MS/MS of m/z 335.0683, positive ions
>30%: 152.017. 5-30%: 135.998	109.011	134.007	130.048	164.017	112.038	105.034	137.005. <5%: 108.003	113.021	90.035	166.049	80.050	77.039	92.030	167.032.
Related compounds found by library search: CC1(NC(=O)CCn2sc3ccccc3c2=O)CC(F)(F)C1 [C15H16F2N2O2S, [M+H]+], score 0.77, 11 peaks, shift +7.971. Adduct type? [M+H]+. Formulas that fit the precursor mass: C15H11FN2O6 (+2.7 ppm), C13H13F3N2O3S (+3.4 ppm), C9H20FN2O4PS2 (+7.2 ppm), C8H11F5N6OS (-7.5 ppm), C8H12ClFN10S (-8.8 ppm); 105 CHNOPSFCl formulas within 10 ppm. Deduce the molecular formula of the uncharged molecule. C13H13F3N2O3S. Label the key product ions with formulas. 130.048 C3H7F3NO+, 113.021 C3H4F3O+, 112.038 C3H5F3N+. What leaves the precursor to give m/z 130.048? C10H7NO2S. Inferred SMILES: O=C(CCn1sc2ccccc2c1=O)NCC(O)C(F)(F)F. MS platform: Bruker timsTOF Pro 2. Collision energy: 60 eV.
